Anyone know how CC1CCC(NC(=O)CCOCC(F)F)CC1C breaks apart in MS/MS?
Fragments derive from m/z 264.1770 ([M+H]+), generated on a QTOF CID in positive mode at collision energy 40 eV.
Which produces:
STRONG (> 30 %)	95.0309
MEDIUM (5–30 %)	65.0206 / 69.0707 / 72.0454 / 109.0101 / 137.0412
WEAK (≤ 5 %)	111.1168
